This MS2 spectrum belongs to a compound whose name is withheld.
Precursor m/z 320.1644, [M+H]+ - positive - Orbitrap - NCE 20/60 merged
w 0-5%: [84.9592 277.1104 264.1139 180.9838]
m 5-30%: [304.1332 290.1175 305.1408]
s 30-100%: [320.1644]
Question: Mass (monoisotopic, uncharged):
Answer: 319.1572
Question: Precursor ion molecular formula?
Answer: C21H22NO2+
Question: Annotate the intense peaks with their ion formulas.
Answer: 305.1408 C20H19NO2+; 304.1332 C20H18NO2+; 290.1175 C19H16NO2+
Question: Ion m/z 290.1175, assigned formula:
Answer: C19H16NO2+
Question: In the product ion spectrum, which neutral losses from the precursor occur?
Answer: CH3 (a methyl radical) to 305.1408
Question: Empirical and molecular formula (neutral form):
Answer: C21H21NO2
Question: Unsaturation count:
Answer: 12
Question: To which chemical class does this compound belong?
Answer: Phenanthrenes and derivatives
Question: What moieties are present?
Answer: benzene ring; furan
Question: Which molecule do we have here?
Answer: Neosalvianen
Question: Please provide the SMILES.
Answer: Cc1nc2c(o1)c1c3c(ccc1c1occ(C)c21)C(C)(C)CCC3
Question: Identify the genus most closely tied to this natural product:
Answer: Salvia
